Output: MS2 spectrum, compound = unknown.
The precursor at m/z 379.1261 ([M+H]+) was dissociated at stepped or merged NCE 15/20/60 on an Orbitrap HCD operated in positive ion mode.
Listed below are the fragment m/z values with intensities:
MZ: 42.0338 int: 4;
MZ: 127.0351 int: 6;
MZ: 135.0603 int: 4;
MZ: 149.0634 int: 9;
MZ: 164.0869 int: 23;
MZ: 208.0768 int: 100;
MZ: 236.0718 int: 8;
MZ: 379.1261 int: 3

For [M+H]+ the neutral molecule weighs 379.1261 - 1.0073 = 378.1188.
Of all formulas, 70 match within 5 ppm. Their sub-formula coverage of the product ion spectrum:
C17H19F5N2S -0.2 ppm, 100%
C16H22Cl2F2N4 -0.4 ppm, 100%
C15H16F2N8S +0.4 ppm, 100%
C19H17F3N2O3 -0.8 ppm, 100%
Product-ion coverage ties C19H17F3N2O3 with C17H19F5N2S; formula assigned as C19H17F3N2O3 (-0.8 ppm, RDBE 11).
With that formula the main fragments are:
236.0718 C12H11FNO3+, loss of C7H7F2N
208.0768 C11H11FNO2+, loss of C8H7F2NO
164.0869 C10H11FN+, loss of C9H7F2NO3
149.0634 C9H8FN+, loss of C10H10F2NO3
135.0603 C9H8F+, loss of C10H10F2N2O3
127.0351 C7H5F2+, loss of C12H13FN2O3
42.0338 C2H4N+, loss of C17H14F3NO3
Here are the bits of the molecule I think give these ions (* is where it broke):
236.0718 *C(=O)C1c2cc(F)ccc2CCN1C(=O)OC
208.0768 *C1c2cc(F)ccc2CCN1C(=O)OC
149.0634 *C1c2cc(F)ccc2CCN1*
127.0351 *Cc1c(F)cccc1F
Spectrum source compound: COC(=O)N1CCc2ccc(F)cc2C1C(=O)NCc1c(F)cccc1F, C19H17F3N2O3.
